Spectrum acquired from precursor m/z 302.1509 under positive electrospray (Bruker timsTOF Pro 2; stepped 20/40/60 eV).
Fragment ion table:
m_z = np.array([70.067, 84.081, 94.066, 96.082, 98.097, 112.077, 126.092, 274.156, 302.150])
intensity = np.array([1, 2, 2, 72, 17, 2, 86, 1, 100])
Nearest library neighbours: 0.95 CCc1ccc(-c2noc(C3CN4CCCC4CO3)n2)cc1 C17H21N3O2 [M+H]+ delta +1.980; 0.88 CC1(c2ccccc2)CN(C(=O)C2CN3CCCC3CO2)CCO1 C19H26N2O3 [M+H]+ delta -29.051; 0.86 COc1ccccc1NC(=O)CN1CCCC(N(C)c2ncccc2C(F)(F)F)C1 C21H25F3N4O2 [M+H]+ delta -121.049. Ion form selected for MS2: [M+H]+. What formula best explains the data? C16H19N3O3. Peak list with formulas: 126.092 C7H12NO+, 98.097 C6H12N+, 96.082 C6H10N+. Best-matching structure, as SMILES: COc1ccccc1-c1noc(C2CN3CCCC3CO2)n1.
